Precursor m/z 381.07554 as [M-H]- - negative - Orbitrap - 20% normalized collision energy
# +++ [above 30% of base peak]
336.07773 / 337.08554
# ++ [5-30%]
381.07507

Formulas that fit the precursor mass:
C15H20ClFO8 (-0.7 ppm), C9H21ClFN4O7P (+2.0 ppm), C24H14O5 (-3.4 ppm), C20H10N6O3 (+3.6 ppm), C9H24ClN4O6PS (-3.8 ppm); 93 CHNOPSFCl formulas within 5 ppm
Molecular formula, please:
C24H14O5
Can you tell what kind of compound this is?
1-benzopyrans
Functional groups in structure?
lactone, phenol, benzene ring
2D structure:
c12cccc3cccc(c13)C(=O)OC21c2ccc(O)cc2Oc2cc(O)ccc21
Which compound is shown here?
Resorcinolnaphthalein
